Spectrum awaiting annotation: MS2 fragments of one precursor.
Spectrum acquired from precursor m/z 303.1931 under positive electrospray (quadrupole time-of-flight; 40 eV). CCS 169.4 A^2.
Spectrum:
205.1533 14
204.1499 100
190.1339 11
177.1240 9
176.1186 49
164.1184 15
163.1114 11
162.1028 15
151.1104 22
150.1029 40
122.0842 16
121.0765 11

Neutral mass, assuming [M+H]+: 303.1931 - 1.0073 = 302.1858 Da.
16 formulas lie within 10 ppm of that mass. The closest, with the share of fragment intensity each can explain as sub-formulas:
C15H22N6O +1.0 ppm, 89%
C12H23FN6O2 -2.7 ppm, 41%
C13H27N4O2P -4.4 ppm, 36%
C10H22F4N6 +5.3 ppm, 47%
Best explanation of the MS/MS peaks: C15H22N6O (+1.0 ppm, RDBE 8).
Formulas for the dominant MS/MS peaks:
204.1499 C12H18N3+, loss of C3H5N3O
190.1339 C11H16N3+, loss of C4H7N3O
176.1186 C10H14N3+, loss of C5H9N3O
164.1184 C9H14N3+, loss of C6H9N3O
162.1028 C9H12N3+, loss of C6H11N3O
150.1029 C8H12N3+, loss of C7H11N3O
122.0842 C7H10N2+, loss of C8H13N4O
121.0765 C7H9N2+, loss of C8H14N4O
Candidate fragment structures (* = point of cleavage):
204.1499 *C1CCCN(c2ccnc(C(C)C)n2)C1
122.0842 *c1ccnc(C(C)C)n1
121.0765 *c1ccnc(C(C)C)n1
So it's CC(C)c1nccc(N2CCCC(n3cc(CO)nn3)C2)n1, which fits C15H22N6O.
